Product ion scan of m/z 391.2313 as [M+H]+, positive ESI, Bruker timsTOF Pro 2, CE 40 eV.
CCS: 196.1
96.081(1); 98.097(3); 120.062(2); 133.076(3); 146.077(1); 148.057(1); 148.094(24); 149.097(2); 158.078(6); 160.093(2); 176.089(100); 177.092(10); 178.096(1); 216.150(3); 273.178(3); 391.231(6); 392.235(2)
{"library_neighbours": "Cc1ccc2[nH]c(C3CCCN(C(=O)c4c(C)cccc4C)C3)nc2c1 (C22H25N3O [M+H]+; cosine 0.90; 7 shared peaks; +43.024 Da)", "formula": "C21H28F2N4O", "fragments": "176.089 C8H12F2NO+; 158.078 C8H10F2N+; 148.094 C7H12F2N+", "groups": "amide; tertiary amine; benzene ring; piperidine; imidazole", "name": "1-({1-[1-(2,2-difluoroethyl)piperidine-4-carbonyl]piperidin-3-yl}methyl)-1H-1,3-benzodiazole", "smiles": "O=C(C1CCN(CC(F)F)CC1)N1CCCC(Cn2cnc3ccccc32)C1"}
